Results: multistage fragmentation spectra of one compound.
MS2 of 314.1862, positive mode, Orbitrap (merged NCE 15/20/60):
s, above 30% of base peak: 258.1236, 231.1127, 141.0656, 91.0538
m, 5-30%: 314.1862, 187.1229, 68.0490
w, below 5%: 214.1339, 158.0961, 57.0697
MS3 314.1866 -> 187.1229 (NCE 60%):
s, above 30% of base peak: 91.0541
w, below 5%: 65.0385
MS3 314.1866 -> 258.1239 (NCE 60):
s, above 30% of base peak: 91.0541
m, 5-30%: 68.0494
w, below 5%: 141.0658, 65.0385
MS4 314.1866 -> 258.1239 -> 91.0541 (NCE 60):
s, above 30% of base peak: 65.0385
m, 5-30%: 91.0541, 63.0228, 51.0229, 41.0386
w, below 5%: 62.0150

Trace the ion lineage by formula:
C18H24N3O2+ -(C6H9NO2)-> C12H15N2+
C18H24N3O2+ -(C4H8)-> C14H16N3O2+ -(C7H9N3O2)-> C7H7+
1. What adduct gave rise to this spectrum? [M+H]+
2. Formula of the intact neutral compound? C18H23N3O2
3. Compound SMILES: CC(C)(C)OC(=O)N1CC2CC1C(C#N)N2Cc1ccccc1
